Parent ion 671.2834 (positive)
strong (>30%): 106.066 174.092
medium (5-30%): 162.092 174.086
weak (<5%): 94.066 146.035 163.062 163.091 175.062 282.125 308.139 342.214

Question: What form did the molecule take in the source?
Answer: [2M+H]+
Question: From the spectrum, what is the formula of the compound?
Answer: C18H17N5O2
Question: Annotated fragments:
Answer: 174.092 C11H12NO+, 162.092 C10H12NO+, 106.066 C7H8N+
Question: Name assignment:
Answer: N-[(4-cyclopropaneamidophenyl)methyl]-1H-1,2,3-benzotriazole-5-carboxamide
Question: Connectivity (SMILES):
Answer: O=C(NCc1ccc(NC(=O)C2CC2)cc1)c1ccc2[nH]nnc2c1
Question: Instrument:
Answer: Bruker timsTOF Pro 2
Question: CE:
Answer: 60 eV
Question: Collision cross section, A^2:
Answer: 258.7
